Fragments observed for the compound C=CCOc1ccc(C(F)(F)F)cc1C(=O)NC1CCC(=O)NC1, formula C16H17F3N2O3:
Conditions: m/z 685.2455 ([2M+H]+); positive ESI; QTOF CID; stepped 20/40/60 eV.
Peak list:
mz,intensity,formula
98.060,2,C5H8NO+
141.066,4,C6H9N2O2+
155.118,5,
189.015,2,C8H4F3O2+
201.016,6,C9H4F3O2+
201.052,5,C10H8F3O+
229.048,35,C11H8F3O2+
343.127,100,C16H18F3N2O3+
